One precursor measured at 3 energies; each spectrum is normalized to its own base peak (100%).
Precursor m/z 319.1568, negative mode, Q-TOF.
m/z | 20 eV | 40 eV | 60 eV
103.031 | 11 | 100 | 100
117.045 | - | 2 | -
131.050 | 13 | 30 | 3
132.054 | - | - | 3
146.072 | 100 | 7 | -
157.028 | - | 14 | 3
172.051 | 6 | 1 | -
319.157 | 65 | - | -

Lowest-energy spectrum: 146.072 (C8H8N3-) on top. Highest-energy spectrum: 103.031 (C6H3N2-) on top.
Adduct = [M-H]-
Fragments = 157.028 C8H3N3O-; 146.072 C8H8N3-; 131.050 C9H7O-; 103.031 C6H3N2-
Formula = C19H20N4O
Smiles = c1ccccc1C1(CNC(=O)CN(C)c2ccc(C#N)cn2)CC1
